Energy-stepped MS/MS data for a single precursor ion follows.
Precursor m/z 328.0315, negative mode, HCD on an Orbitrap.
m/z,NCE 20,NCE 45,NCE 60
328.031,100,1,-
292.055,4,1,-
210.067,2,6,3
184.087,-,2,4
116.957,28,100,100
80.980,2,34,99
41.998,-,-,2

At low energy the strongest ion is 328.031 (C16H11ClN3OS-), but at high energy 116.957 (C4H2ClS-) outgrows it.
Precursor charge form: [M-H]-. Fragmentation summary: 116.957 C4H2ClS-, 80.980 C4HS-. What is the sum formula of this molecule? C16H12ClN3OS. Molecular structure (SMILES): Cc1ccc(-c2ncc(NC(=O)c3ccc(Cl)s3)cn2)cc1.
